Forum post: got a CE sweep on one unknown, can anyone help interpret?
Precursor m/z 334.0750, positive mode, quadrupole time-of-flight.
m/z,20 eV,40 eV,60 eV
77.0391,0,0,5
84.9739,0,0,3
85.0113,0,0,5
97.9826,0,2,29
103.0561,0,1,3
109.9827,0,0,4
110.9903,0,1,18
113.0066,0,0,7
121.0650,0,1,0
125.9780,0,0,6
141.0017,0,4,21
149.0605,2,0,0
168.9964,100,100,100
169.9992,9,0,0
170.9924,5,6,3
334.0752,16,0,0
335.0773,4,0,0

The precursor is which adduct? [M+H]+
Composition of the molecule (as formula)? C16H15NO5S
Assigned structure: COC(=O)c1ccc(C(=O)NCC2COc3ccccc3O2)s1
